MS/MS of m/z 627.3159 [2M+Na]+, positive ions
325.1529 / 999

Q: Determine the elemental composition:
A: C17H22N2O3
Q: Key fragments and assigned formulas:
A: 325.1529 C17H22N2NaO3+
Q: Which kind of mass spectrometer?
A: Bruker timsTOF Pro 2
Q: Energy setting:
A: 20/40/60 eV combined
Q: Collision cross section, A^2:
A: 243.0
